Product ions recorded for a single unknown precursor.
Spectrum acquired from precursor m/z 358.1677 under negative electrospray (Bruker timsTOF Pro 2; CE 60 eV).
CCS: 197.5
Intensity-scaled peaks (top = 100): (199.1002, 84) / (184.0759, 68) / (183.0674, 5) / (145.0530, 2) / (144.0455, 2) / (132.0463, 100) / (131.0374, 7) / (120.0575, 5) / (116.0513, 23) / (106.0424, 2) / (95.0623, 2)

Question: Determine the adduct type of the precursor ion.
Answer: [M-H]-
Question: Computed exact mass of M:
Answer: 359.1746
Question: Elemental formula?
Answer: C21H21N5O
Question: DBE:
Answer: 14
Question: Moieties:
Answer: lactam; aniline nitrogen; benzene ring; pyridine; pyrimidine
Question: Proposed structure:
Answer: c1ccc2c(c1)N(CCNc1cc(CC)nc(-c3ccncc3)n1)C(=O)C2
